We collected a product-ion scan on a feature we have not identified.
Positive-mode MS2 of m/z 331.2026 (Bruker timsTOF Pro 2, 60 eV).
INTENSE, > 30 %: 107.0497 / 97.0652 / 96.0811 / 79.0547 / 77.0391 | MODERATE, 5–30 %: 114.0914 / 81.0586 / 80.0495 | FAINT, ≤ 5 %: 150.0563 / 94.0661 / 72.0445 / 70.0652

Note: [M+H]+ assumed; M = 331.2026 - 1.0073 = 330.1953 Da.
10 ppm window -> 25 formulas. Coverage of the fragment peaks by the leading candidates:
C16H27FN2O4 -0.5 ppm, 100%
C12H26N8OS +0.9 ppm, 100%
C19H26N2O3 +3.0 ppm, 100%
C17H23FN6 -4.5 ppm, 100%
C14H27ClN6O +5.6 ppm, 100%
Fragment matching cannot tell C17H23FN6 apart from C19H26N2O3; the correct formula is C19H26N2O3 (+3.0 ppm, RDBE 8).
Given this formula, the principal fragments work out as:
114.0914 C6H12NO+, loss of C13H15NO2
107.0497 C7H7O+, loss of C12H20N2O2
97.0652 C6H9O+, loss of C13H18N2O2
96.0811 C6H10N+, loss of C13H17NO3
80.0495 C5H6N+, loss of C14H21NO3
79.0547 C6H7+, loss of C13H20N2O3
77.0391 C6H5+, loss of C13H22N2O3; phenyl
Structural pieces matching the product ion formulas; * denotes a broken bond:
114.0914 *NC1CC2CCC1O2
107.0497 *Cc1cccc(O*)c1
97.0652 *C1CC2CCC1O2
79.0547 *c1cccc(*)c1
We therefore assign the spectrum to c1(CNC(=O)NC2CC3CCC2O3)cccc(OC2CCCC2)c1, a compound of formula C19H26N2O3.
